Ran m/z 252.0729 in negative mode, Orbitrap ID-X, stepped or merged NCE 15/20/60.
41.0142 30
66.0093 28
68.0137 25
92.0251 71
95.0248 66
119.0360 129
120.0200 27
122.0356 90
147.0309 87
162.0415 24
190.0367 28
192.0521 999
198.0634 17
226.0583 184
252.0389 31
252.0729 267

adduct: [M-H]-
formula: C9H11N5O4
smiles: n1c(C(O)C(O)CO)cnc2[nH]c(N)nc(=O)c12
name: neopterin
